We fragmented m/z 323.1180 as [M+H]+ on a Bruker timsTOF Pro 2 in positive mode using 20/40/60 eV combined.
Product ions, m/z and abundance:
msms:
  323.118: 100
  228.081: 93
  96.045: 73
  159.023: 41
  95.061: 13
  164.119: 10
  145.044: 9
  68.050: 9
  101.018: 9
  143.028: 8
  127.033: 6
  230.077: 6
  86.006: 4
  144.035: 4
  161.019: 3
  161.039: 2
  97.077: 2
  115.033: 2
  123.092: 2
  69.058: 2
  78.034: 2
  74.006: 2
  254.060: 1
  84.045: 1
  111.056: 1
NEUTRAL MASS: 322.1100
PRECURSOR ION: C14H19N4O3S+
FORMULA: C14H18N4O3S
GROUPS: sulfonamide, pyridine, pyrrolidine, imidazole
SMILES: c1(OC2CCN(S(=O)(=O)c3cn(C)c(C)n3)C2)cccnc1
